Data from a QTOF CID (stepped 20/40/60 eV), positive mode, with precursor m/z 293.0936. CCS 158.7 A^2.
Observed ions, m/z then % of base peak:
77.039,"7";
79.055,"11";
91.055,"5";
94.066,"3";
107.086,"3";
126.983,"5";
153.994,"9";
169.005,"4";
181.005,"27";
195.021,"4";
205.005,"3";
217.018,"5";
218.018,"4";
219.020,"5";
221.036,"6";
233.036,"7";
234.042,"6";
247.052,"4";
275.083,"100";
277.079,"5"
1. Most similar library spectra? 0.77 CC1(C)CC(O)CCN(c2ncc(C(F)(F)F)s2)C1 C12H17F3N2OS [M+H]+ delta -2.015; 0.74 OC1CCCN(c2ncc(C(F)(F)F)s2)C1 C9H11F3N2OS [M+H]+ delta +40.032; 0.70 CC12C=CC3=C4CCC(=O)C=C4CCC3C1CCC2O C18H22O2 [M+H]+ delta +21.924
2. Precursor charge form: [M+H]+
3. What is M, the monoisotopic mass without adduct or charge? 292.0857
4. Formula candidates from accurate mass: C12H15F3N2OS (+2.1 ppm), C17H12F4 (-4.1 ppm), C9H14ClFN6O2 (+4.3 ppm), C13H18ClFO4 (-4.9 ppm), C9H19F3N2OS2 (-9.5 ppm); 49 CHNOPSFCl formulas within 10 ppm
5. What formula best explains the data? C12H15F3N2OS
6. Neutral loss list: H2O (water) to 275.083
7. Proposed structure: OC1(C2CC2)CCCN(c2ncc(C(F)(F)F)s2)C1
